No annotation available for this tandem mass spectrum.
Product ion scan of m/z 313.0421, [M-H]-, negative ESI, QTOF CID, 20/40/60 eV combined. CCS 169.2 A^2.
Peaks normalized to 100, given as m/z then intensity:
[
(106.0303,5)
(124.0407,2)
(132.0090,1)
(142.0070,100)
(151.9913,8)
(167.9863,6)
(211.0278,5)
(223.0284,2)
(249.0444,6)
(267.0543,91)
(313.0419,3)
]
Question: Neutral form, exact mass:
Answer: 314.0492
Question: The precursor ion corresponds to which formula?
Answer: C13H14ClN2O3S-
Question: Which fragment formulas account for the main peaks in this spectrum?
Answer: 267.0543 C12H12ClN2O3-, 249.0444 C12H10ClN2O2-, 211.0278 C9H8ClN2O2-, 167.9863 C7H3ClNO2-, 151.9913 C7H3ClNO-, 142.0070 C6H5ClNO-, 106.0303 C6H4NO-
Question: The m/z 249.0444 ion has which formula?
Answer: C12H10ClN2O2-
Question: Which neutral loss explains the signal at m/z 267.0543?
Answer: CH2S
Question: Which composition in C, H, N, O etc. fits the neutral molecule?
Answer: C13H15ClN2O3S
Question: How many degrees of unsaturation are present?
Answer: 7
Question: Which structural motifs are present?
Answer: amide; phenol; thioether; benzene ring; aryl chloride
Question: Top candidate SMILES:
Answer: CCC(=O)N1CSCC1C(=O)Nc1cc(Cl)ccc1O
